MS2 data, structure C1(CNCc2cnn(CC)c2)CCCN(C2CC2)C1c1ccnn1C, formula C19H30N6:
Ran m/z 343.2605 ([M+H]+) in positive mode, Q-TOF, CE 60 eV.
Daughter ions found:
109.077 999 C6H9N2+
81.046 850 C4H5N2+
95.062 253 C5H7N2+
149.109 90 C9H13N2+
121.077 44 C7H9N2+
133.076 36 C8H9N2+
124.113 26 C8H14N+
94.066 21 C6H8N+
135.092 20 C8H11N2+
93.058 20 C6H7N+
